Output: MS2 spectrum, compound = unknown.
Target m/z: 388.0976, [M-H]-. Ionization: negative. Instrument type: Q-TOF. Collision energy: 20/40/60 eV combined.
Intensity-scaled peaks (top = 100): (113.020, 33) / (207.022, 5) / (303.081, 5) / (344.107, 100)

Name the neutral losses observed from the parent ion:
CO2 (carbon dioxide) to 344.107
Proposed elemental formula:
C18H19N3O5S
What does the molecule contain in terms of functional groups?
carboxylic acid; amide; lactam; methoxy; benzene ring; thiazole
Give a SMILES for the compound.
COc1ccc(C)cc1N1CC(C(=O)NCc2nc(C(=O)O)cs2)CC1=O
What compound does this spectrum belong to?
2-({[1-(2-methoxy-5-methylphenyl)-5-oxopyrrolidin-3-yl]formamido}methyl)-1,3-thiazole-4-carboxylic acid
